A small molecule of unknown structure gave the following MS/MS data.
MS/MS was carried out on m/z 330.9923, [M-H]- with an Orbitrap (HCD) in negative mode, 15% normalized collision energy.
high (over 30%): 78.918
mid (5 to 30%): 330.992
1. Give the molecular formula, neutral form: C11H13BrN2O5
2. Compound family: Nucleosides, nucleotides, and analogues > Pyrimidine nucleosides > Pyrimidine 2-deoxyribonucleosides
3. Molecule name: Brivudine
4. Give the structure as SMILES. O=c1[nH]c(=O)n(C2CC(O)C(CO)O2)cc1C=CBr
